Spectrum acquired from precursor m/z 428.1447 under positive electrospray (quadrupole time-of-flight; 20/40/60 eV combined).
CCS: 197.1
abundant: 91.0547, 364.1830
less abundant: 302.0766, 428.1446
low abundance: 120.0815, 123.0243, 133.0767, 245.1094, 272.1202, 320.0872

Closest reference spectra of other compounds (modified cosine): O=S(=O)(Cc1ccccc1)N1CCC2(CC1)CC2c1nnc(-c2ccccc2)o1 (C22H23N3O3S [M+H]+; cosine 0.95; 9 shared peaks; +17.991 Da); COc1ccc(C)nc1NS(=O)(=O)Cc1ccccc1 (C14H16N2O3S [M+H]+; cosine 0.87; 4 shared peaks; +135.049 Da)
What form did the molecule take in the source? [M+H]+
Which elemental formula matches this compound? C22H22FN3O3S
Assign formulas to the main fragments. 320.0872 C15H15FN3O2S+; 302.0766 C15H13FN3OS+; 245.1094 C14H14FN2O+; 91.0547 C7H7+
Any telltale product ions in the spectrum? 91.0547 = benzyl/tropylium
Compound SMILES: c1(F)cccc(-c2nnc(C3CC34CCN(S(=O)(=O)Cc3ccccc3)CC4)o2)c1
